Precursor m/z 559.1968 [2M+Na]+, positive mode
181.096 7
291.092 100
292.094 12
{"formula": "C10H15F3N2O3", "precursor_ion": "C20H30F6N4NaO6+", "smiles": "FC(F)(F)CC(=O)N1CCCC1(COC)C(N)=O", "instrument": "Bruker timsTOF Pro 2", "collision_energy": "60 eV", "ccs": "211.6"}
